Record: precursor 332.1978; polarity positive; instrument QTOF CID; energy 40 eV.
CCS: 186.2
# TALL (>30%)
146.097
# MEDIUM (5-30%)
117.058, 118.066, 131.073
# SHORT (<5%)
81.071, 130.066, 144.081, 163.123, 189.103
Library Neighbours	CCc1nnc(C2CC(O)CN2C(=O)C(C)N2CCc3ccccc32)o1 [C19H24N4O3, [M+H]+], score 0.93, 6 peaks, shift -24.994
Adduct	[M+H]+
Candidate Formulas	C13H28F3N3OS (0.0 ppm), C15H26FN3O4 (-0.6 ppm), C9H27FN7O3P (+2.5 ppm), C18H25N3O3 (+2.8 ppm); 23 CHNOPSFCl formulas within 10 ppm
Formula	C18H25N3O3
Precursor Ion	C18H26N3O3+
Smiles	C1CC(C(=O)O)CCC1NC(=O)NC(c1ccccn1)C1CCC1
